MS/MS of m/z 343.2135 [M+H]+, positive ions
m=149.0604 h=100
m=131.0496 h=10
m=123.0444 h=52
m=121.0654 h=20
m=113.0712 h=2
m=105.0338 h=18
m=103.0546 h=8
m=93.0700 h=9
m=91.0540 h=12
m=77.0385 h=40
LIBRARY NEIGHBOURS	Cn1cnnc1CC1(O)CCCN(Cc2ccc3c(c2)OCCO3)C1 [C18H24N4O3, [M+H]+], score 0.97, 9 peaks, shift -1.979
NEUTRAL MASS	342.2056
FORMULA	C19H26N4O2
FRAGMENTS	149.0604 C9H9O2+; 131.0496 C9H7O+; 123.0444 C7H7O2+; 121.0654 C8H9O+; 105.0338 C7H5O+; 93.0700 C7H9+; 91.0540 C7H7+; 77.0385 C6H5+
SMILES	Cc1nc(C)n(CC2CCCN(Cc3ccc4c(c3)OCCO4)C2)n1
INSTRUMENT	Bruker timsTOF Pro 2
COLLISION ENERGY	60 eV
CCS	183.9
